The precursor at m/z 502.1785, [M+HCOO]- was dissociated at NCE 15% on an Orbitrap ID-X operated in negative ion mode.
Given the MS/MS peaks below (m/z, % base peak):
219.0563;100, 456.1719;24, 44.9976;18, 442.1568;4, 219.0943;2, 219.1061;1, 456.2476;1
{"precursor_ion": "C28H25FN3O5-", "formula": "C27H24FN3O3", "smiles": "COc1cc(=O)n(-c2ccc(F)cc2)nc1C(=O)NCCC(c1ccccc1)c1ccccc1"}
